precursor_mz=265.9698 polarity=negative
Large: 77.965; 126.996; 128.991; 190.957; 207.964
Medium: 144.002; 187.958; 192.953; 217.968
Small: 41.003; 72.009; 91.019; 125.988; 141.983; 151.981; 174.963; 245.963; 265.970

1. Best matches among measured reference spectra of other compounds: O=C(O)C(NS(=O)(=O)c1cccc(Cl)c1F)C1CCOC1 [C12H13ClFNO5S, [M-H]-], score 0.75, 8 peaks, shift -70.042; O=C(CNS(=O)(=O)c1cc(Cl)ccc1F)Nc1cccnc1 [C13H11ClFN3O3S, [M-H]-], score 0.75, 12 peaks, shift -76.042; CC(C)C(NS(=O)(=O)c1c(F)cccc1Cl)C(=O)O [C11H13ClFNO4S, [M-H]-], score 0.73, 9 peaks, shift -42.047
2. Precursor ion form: [M-H]-
3. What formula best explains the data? C8H7ClFNO4S
4. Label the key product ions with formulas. 207.964 C6H4ClFNO2S-, 187.958 C6H3ClNO2S-, 77.965 NO2S-
5. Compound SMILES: O=C(O)CNS(=O)(=O)c1cc(Cl)ccc1F
6. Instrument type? Orbitrap ID-X, MSn scans merged into one pseudo-MS2
7. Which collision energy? stepped or merged NCE 20/30/40/60
